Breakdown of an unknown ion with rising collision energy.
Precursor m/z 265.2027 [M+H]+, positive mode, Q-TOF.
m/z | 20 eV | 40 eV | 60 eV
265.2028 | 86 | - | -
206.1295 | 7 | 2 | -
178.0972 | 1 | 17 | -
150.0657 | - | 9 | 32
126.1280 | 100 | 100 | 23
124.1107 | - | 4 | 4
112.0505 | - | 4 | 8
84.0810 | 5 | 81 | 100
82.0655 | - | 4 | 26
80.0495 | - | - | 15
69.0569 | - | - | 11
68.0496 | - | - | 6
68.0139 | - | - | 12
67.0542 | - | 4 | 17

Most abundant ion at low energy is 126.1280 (C8H16N+); at high energy it is 84.0810 (C5H10N+).
FRAGMENTS: 178.0972 C9H12N3O+, 150.0657 C7H8N3O+, 126.1280 C8H16N+, 84.0810 C5H10N+, 82.0655 C5H8N+, 80.0495 C5H6N+, 69.0569 C4H7N+, 67.0542 C5H7+
FORMULA: C14H24N4O
NAME: 6-ethoxy-N-[1-(propan-2-yl)piperidin-4-yl]pyrimidin-4-amine
SMILES: C1CC(Nc2cc(OCC)ncn2)CCN1C(C)C
